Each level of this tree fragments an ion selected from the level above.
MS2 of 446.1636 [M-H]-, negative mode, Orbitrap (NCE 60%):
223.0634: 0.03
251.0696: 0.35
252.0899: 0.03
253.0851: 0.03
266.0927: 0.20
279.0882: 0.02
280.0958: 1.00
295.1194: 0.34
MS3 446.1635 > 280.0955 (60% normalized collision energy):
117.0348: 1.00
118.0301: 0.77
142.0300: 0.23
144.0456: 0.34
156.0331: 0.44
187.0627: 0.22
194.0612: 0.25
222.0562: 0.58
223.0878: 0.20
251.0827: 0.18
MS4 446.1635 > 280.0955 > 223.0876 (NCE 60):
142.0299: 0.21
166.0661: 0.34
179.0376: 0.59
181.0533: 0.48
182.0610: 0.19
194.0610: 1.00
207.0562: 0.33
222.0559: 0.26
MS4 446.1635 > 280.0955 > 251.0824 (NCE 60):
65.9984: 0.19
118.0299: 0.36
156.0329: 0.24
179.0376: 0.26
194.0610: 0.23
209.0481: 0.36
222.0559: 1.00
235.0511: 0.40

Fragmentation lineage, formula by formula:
C24H21FN5O3- -(C9H9FNO)-> C15H12N4O2- -(HN2)-> C15H11N2O2-
Formula	C24H22FN5O3
Smiles	COc1ccc(-c2cc3nc4c(c(=O)n3[nH]2)CN(C(=O)NCc2cccc(F)c2)CC4)cc1
